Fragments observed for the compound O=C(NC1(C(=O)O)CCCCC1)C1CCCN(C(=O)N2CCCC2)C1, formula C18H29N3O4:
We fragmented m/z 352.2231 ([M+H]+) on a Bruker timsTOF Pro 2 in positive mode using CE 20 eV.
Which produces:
strong (>30%): 209.129 [C11H17N2O2+] 352.224 [C18H30N3O4+]
medium (5-30%): 253.155 [C13H21N2O3+] 306.219 [C17H28N3O2+] 334.214 [C18H28N3O3+]
weak (<5%): 98.097 [C6H12N+]
CCS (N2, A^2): 185.5
